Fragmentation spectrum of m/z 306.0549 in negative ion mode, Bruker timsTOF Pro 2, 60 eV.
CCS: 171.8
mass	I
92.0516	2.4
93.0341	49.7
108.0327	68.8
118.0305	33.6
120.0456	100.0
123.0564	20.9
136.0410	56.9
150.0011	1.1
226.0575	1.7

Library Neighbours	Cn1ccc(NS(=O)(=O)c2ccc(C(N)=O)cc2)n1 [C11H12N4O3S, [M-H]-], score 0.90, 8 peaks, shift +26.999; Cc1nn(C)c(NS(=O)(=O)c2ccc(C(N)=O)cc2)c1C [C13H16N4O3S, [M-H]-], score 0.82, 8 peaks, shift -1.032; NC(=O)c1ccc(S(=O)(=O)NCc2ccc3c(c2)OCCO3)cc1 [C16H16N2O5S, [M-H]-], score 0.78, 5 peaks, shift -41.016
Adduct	[M-H]-
Candidate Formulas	C13H13N3O4S (-1.6 ppm), C9H16ClF2NO6 (-4.1 ppm), C10H12ClF2N5O2 (-8.4 ppm); 62 CHNOPSFCl formulas within 10 ppm
Formula	C13H13N3O4S
Precursor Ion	C13H12N3O4S-
Fragments	120.0456 C7H6NO-; 108.0327 C5H4N2O-; 93.0341 C6H5O-
Rdbe	9
Name	4-[(1-methyl-2-oxo-1,2-dihydropyridin-3-yl)sulfamoyl]benzamide
Smiles	Cn1cccc(NS(=O)(=O)c2ccc(C(N)=O)cc2)c1=O
